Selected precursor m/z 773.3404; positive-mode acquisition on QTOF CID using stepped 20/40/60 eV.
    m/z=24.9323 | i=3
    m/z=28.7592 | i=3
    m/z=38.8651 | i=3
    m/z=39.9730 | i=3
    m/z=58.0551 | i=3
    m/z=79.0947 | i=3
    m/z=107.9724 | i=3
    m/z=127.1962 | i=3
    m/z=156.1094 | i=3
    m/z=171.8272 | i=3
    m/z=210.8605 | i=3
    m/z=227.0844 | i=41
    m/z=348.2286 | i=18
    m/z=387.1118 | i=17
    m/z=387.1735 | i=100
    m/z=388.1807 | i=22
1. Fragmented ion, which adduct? [2M+H]+
2. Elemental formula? C21H26N2O3S
3. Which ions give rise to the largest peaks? 387.1735 C21H27N2O3S+; 227.0844 C10H15N2O2S+
4. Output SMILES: CC(C)(CC(=O)N(Cc1cccnc1)C1CCS(=O)(=O)C1)c1ccccc1
